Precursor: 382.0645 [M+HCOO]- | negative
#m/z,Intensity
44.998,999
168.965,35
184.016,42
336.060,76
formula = C16H20BrNO2
fragments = 336.060 C16H19BrNO2-, 168.965 C7H6Br-
smiles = c1cc(CC(=O)NC2CCC23CCOCC3)ccc1Br
instrument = Orbitrap ID-X
collision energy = NCE 20%
